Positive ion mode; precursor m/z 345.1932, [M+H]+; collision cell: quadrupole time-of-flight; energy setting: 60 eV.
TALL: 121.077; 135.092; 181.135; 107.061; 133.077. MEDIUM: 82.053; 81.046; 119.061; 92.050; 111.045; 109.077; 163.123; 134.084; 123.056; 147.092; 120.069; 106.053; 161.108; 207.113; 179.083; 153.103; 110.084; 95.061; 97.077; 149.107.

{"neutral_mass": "344.1848", "fragments": "181.135 C10H17N2O+, 135.092 C8H11N2+, 133.077 C8H9N2+, 121.077 C7H9N2+, 119.061 C7H7N2+, 107.061 C6H7N2+, 82.053 C4H6N2+, 81.046 C4H5N2+", "formula": "C18H24N4O3", "rdbe": "9", "smiles": "CCn1ccnc1C1OCCCC1C(=O)NCc1ccncc1OC"}
